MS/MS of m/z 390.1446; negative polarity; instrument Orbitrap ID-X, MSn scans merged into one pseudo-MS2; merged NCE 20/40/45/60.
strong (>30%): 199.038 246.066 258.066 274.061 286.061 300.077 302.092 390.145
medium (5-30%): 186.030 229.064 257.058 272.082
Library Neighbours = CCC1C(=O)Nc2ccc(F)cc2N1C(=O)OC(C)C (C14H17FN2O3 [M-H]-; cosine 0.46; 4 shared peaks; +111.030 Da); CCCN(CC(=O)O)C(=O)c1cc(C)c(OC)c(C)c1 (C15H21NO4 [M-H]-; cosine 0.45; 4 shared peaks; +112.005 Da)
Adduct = [M-H]-
Candidate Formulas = C13H27ClFN3O7 (-0.7 ppm), C17H22ClN7O2 (-1.2 ppm), C22H21N3O4 (-3.4 ppm); 58 CHNOPSFCl formulas within 5 ppm
Formula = C22H21N3O4
Smiles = C#Cc1cccc(Nc2ncnc3cc4c(cc23)OCCOCCOCCO4)c1
Name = Icotinib
